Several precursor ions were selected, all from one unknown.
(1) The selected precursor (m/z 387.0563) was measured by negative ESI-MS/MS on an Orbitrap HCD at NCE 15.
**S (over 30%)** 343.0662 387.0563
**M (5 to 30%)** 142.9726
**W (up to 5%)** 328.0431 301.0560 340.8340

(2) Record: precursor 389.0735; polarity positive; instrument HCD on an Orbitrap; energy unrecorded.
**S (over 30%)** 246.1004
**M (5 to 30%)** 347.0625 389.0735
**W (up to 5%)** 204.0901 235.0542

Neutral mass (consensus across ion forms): 388.0636 from 387.0563 as [M-H]-; 388.0662 from 389.0735 as [M+H]+
Formula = C19H17ClN2O3S
Fragments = from the [M+H]+ precursor, 347.0625 C17H16ClN2O2S+, 246.1004 C13H14N2O3+
Smiles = c1cc(Cl)ccc1Sc1c(C)n(CC(=O)O)c2cccc(NC(C)=O)c12
